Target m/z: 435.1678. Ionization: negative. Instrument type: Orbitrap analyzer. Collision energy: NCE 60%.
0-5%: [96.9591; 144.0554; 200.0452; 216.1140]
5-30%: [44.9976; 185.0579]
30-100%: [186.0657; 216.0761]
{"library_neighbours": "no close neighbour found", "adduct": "[M+HCOO]-", "formula": "C22H22N4O3", "groups": "amide, methoxy, benzene ring, pyridine, pyrimidine", "smiles": "COCc1cc(=O)n(CC(=O)Nc2ccc3c(c2)CCC3)c(-c2ccncc2)n1"}
